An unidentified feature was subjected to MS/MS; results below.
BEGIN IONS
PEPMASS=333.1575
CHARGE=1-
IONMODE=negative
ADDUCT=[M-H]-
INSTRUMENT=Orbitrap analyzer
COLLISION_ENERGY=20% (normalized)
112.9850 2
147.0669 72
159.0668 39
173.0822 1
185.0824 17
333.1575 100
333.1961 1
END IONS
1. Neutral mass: 334.1654
2. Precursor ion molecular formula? C17H17N8-
3. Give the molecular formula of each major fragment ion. 185.0824 C10H9N4-, 159.0668 C8H7N4-, 147.0669 C7H7N4-
4. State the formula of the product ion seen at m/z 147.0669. C7H7N4-
5. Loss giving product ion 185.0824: C7H8N4
6. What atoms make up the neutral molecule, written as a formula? C17H18N8
7. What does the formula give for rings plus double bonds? 13
8. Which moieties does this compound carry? piperazine; pyrazole; pyrimidine
9. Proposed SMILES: Cc1cc(N2CCN(c3ncnc4cc[nH]c34)CC2)n2nccc2n1
10. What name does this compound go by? 1-{5-methylpyrazolo[1,5-a]pyrimidin-7-yl}-4-{5H-pyrrolo[3,2-d]pyrimidin-4-yl}piperazine
